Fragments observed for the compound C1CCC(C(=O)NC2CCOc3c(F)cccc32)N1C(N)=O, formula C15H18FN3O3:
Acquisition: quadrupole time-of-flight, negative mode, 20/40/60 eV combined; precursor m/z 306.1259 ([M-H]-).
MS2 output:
263.1196	100	C14H16FN2O2-
113.0720	24	C5H9N2O-
111.0236	20	C9H3-
236.0915	9
193.0844	9
Ion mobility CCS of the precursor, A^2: 180.3
